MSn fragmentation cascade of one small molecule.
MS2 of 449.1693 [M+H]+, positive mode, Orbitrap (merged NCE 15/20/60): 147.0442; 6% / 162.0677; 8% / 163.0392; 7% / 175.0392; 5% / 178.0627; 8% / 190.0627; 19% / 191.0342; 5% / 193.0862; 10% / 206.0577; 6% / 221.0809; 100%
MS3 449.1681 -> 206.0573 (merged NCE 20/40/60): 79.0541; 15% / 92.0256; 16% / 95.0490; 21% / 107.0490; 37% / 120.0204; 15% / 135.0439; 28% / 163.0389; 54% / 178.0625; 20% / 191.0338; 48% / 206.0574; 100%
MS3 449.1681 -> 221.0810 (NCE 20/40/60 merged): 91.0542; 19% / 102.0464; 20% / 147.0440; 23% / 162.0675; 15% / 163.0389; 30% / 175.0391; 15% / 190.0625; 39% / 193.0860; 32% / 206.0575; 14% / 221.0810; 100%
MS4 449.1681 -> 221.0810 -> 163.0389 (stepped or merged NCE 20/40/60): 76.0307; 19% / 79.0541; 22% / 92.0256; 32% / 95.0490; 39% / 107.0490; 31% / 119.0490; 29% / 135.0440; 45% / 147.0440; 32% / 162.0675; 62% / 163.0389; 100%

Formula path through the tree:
C23H24F3N2O4+ -(C12H14F3N2)-> C11H10O4+
C23H24F3N2O4+ -(C11H11F3N2)-> C12H13O4+ -(C3H6O)-> C9H7O3+
What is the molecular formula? C23H23F3N2O4. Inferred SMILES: COc1cc(C=CC(=O)NCCn2c(C(F)(F)F)cc3ccccc32)cc(OC)c1OC. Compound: TG6-10-1.
